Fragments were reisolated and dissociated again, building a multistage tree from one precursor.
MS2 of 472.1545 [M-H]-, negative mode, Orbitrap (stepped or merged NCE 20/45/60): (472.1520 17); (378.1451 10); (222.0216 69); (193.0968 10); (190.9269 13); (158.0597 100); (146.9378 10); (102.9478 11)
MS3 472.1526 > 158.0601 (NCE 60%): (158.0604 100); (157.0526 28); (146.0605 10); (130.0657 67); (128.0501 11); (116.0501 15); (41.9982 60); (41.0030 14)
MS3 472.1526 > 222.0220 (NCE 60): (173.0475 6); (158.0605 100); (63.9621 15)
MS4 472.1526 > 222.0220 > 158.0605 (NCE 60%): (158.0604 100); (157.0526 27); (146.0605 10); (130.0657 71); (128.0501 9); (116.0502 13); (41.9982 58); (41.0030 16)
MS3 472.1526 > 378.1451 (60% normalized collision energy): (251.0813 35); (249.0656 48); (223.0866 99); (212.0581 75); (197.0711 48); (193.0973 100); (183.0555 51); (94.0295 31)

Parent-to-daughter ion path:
C23H26N3O6S- -(C13H18N2O3)-> C10H8NO3S- -(O2S)-> C10H8NO-
Chemical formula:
C23H27N3O6S
What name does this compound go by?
N,N-diethyl-3,4-dimethoxy-5-{[(4-methyl-2-oxo-1,2-dihydroquinolin-6-yl)sulfonyl]amino}benzamide
Inferred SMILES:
CCN(CC)C(=O)c1cc(NS(=O)(=O)c2ccc3[nH]c(=O)cc(C)c3c2)c(OC)c(OC)c1
